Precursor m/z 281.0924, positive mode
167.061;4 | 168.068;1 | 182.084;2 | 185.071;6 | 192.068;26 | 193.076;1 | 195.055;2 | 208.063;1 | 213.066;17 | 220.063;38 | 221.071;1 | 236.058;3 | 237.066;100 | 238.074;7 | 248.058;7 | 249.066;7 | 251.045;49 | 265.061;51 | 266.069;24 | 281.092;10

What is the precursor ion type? [M+H]+. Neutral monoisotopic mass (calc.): 280.0848. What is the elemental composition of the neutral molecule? C16H12N2O3. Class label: Indolonaphthyridine alkaloids. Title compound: 4,5-DIMETHOXYCANTHIN-6-ONE. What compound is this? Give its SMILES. COc1c(OC)c2nccc3c4ccccc4n(c1=O)c23. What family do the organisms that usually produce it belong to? Simaroubaceae. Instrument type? Orbitrap ID-X. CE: 45% (normalized).
